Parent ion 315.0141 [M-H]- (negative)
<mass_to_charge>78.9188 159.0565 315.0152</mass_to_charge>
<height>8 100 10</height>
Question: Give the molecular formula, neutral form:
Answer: C15H13BrN2O
Question: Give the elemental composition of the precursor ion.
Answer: C15H12BrN2O-
Question: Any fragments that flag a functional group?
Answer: 78.9188 = bromide
Question: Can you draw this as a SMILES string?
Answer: CC1(c2ccc(Br)cc2)NC(=O)c2ccccc2N1
Question: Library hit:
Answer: 2-(4-bromophenyl)-2-methyl-2,3-dihydro-4(1H)-quinazolinone
Question: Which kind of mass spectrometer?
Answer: Orbitrap ID-X
Question: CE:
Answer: NCE 20%
